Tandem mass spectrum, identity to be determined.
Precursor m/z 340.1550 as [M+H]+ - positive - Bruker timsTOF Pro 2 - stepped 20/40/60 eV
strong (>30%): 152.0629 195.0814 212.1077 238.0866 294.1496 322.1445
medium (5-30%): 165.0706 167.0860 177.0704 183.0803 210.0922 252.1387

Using [M+H]+, the arithmetic 340.1550 - 1.0073 gives 339.1477 Da for M.
We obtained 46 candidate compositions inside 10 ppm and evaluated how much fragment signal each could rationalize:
C11H23FN5O4P +1.6 ppm, 100%
C20H21NO4 +2.0 ppm, 100%
C10H19F2N7O4 +3.1 ppm, 100%
C12H25N3O6S +3.9 ppm, 92%
C13H18FN7O3 +6.5 ppm, 95%
Result: C20H21NO4 (+2.0 ppm, RDBE 11). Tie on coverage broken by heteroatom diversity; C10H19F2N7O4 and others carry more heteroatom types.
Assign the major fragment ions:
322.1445 C20H20NO3+, loss of water (H2O)
294.1496 C19H20NO2+, loss of formic acid (or H2O + CO) (CH2O2)
212.1077 C14H14NO+, loss of C6H8O3
195.0814 C14H11O+, loss of C6H11NO3
152.0629 C12H8+, loss of C8H14NO4
Parts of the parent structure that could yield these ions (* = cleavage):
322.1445 *C(=O)C(C)(C)CC(=O)Nc1cccc(-c2ccc3c(c2)CCO3)c1
294.1496 *C(C)(C)CC(=O)Nc1cccc(-c2ccc3c(c2)CCO3)c1
212.1077 *Nc1cccc(-c2ccc3c(c2)CCO3)c1
195.0814 *c1cccc(-c2ccc3c(c2)CCO3)c1
Match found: C20H21NO4 / CC(C)(CC(=O)Nc1cccc(-c2ccc3c(c2)CCO3)c1)C(=O)O
